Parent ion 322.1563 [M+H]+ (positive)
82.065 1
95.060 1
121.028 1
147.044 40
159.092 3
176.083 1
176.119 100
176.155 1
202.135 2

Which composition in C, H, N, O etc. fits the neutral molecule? C19H19N3O2. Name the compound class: Piperazines. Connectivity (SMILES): O=C(C=CN1CC2CC1CN2c1ccccn1)c1ccccc1O. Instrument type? Orbitrap ID-X. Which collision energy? NCE 20.
